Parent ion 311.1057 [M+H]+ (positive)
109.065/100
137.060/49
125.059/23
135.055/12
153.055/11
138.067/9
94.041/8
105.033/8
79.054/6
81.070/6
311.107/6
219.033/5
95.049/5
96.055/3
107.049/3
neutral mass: 310.0987
candidate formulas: C12H20FO6P (+0.9 ppm), C14H18N2O4S (-1.0 ppm), C8H17F3N2O7 (-1.2 ppm), C11H16F2N2O6 (+2.5 ppm), C14H16ClFN4O (-4.0 ppm); 28 CHNOPSFCl formulas within 5 ppm
formula: C14H18N2O4S
smiles: CCCc1nccn1S(=O)(=O)c1cc(OC)ccc1OC
name: 1-(2,5-Dimethoxy-benzenesulfonyl)-2-propyl-1H-imidazole
instrument: Orbitrap ID-X
collision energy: 30% (normalized)
